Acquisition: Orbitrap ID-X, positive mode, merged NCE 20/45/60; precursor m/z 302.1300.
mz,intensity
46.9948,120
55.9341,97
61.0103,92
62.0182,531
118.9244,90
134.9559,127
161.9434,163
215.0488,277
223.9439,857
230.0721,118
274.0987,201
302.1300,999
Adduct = [M+H]+
Neutral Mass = 301.1227
Candidate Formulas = C16H16FN3O2 (+0.2 ppm), C8H18ClF2N7O (-0.7 ppm), C13H20ClF4N (+2.3 ppm), C11H16F5N3O (+4.6 ppm); 16 CHNOPSFCl formulas within 5 ppm
Formula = C16H16FN3O2
Neutral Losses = C2H4 (ethylene) to 274.0987
Smiles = CCn1cc(C#N)c(=O)c2cc(F)c(N3CCOCC3)cc21
